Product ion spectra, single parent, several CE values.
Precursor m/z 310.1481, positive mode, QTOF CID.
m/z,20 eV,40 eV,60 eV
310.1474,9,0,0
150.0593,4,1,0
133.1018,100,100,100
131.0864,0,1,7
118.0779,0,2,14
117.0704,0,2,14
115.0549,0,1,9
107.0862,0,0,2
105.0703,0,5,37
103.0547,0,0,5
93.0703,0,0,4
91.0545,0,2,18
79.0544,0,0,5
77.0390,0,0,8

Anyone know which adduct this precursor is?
[M+H]+
Assign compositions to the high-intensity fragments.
133.1018 C10H13+, 118.0779 C9H10+, 117.0704 C9H9+, 105.0703 C8H9+, 91.0545 C7H7+
Provide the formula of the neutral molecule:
C16H23NO3S
What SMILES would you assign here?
Cc1cc(C)c(CC(=O)NC2CCS(=O)(=O)C2C)c(C)c1
